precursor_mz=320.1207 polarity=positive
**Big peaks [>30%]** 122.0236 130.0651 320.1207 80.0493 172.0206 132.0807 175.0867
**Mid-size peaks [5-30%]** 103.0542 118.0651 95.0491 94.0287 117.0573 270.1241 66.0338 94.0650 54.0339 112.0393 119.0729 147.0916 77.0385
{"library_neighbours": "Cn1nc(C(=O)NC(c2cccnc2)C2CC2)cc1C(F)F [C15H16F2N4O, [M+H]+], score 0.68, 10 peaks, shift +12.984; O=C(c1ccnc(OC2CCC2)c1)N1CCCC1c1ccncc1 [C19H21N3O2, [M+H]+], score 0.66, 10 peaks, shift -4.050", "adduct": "[M+H]+", "neutral_mass": "319.1132", "formula": "C16H15F2N3O2", "groups": "amide, pyridine, pyrrolidine", "smiles": "O=C(c1ccc(OC(F)F)nc1)N1CCCC1c1ccncc1", "instrument": "Orbitrap ID-X, MSn scans merged into one pseudo-MS2", "collision_energy": "merged NCE 20/40/45/60"}
